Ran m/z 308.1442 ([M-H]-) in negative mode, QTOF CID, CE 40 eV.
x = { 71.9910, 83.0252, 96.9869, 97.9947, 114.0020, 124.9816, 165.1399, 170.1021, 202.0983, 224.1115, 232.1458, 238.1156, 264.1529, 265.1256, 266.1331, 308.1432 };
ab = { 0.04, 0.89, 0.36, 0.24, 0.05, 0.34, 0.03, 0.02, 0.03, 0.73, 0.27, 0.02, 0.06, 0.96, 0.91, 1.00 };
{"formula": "C15H23N3O2S", "smiles": "N(C(C)=O)c1nc(C(=O)N2CCCC(CCC)CC2)cs1"}
